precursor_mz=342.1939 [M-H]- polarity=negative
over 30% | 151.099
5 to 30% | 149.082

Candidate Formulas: C18H25N5O2 (+1.0 ppm), C12H31Cl2N7 (-1.8 ppm), C13H31FN3O4P (-7.1 ppm), C12H30ClN5O4 (+7.4 ppm), C16H24F3N5 (+8.1 ppm); 28 CHNOPSFCl formulas within 10 ppm
Formula: C18H25N5O2
Precursor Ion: C18H24N5O2-
Fragments: 151.099 C7H11N4-, 149.082 C7H9N4-
Smiles: COc1ccc(C)cc1C(C)NC(=O)N1CCC(c2nnc[nH]2)CC1
Instrument: Bruker timsTOF Pro 2
Collision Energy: 40 eV
Ccs: 187.6
